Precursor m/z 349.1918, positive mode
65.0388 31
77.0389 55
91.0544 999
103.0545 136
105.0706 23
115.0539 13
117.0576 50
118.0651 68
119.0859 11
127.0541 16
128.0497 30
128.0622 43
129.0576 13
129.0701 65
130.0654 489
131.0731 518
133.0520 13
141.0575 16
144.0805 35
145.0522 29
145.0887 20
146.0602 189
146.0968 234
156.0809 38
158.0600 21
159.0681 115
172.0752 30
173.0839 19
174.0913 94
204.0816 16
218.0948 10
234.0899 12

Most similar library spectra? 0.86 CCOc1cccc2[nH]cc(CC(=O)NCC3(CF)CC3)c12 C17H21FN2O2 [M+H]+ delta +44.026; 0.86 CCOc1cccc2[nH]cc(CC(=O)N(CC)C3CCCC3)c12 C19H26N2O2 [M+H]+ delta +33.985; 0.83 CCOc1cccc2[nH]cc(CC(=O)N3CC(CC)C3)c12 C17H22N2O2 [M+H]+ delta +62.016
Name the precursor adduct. [M+H]+
How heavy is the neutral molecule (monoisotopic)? 348.1838
So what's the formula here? C22H24N2O2
Product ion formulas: 131.0731 C9H9N+, 130.0654 C9H8N+, 91.0544 C7H7+
Are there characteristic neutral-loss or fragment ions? 130.0654 = indolylmethyl (quinolinium), 91.0544 = benzyl/tropylium, 77.0389 = phenyl
Contained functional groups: amide, benzene ring, indole
SMILES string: CCOc1cccc2[nH]cc(CC(=O)N(Cc3ccccc3)C3CC3)c12
Instrument: Bruker timsTOF Pro 2
Energy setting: 60 eV
CCS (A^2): 181.3
